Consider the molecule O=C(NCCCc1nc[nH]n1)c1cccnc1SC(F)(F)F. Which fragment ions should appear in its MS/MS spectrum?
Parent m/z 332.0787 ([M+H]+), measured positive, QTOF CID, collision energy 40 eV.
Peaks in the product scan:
ABUNDANT [>30%] | 110.0719,124.0200,205.9891
LESS ABUNDANT [5-30%] | 82.0410,96.0249
LOW ABUNDANCE [<5%] | 76.0192
Collision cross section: 169.7
